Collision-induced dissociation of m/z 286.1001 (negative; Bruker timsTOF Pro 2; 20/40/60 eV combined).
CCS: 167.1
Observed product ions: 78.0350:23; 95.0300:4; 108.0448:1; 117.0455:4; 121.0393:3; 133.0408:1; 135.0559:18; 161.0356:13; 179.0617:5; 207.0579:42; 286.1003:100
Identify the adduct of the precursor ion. [M-H]-
Monoisotopic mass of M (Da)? 287.1070
Formula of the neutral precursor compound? C15H14FN3O2
Ion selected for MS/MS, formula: C15H13FN3O2-
What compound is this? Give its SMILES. O=C(CNC(=O)c1ccncc1)NCc1cccc(F)c1
